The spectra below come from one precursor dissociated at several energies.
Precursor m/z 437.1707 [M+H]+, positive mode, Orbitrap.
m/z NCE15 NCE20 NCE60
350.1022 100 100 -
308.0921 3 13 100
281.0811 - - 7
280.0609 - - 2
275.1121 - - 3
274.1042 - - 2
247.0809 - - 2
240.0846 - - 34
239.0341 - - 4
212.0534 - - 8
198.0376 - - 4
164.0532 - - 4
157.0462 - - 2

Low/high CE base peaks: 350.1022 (C18H18F2NO2S+) / 308.0921 (C16H16F2NOS+).
1. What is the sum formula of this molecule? C22H26F2N2O3S
2. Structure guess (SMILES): CC(=O)Nc1sc2c(c1C(c1ccc(OC(F)F)cc1)N1CCOCC1)CCCC2
